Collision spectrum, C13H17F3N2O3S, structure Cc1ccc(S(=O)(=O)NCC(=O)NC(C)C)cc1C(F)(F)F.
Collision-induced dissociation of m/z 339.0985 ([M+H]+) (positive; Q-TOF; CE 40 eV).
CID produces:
70.065 | 4 = C4H8N+
98.061 | 7 = C5H8NO+
109.045 | 8
130.066 | 2
159.042 | 100 = C8H6F3+
184.113 | 12
187.048 | 32
207.009 | 20 = C8H6F3OS+
223.004 | 45 = C8H6F3O2S+
225.001 | 3
252.030 | 4 = C9H9F3NO2S+
